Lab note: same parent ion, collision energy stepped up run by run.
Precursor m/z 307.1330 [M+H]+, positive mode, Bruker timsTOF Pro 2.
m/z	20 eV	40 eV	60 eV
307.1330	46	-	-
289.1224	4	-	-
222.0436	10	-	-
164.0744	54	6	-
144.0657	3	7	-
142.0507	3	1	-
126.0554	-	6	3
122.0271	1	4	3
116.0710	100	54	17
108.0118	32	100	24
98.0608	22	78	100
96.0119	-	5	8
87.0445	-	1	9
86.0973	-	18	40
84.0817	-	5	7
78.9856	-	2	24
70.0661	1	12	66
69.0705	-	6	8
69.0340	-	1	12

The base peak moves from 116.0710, C5H10NO2+, at the lowest energy to 98.0608, C5H8NO+, at the highest.
- Peak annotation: 164.0744 C6H14NO2S+; 116.0710 C5H10NO2+; 108.0118 C2H6NO2S+; 98.0608 C5H8NO+; 86.0973 C5H12N+; 78.9856 CH3O2S+; 70.0661 C4H8N+; 69.0340 C4H5O+
- Give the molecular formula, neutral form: C12H22N2O5S
- Report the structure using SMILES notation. CCC(C)C(NS(C)(=O)=O)C(=O)N1CCC(C(=O)O)C1
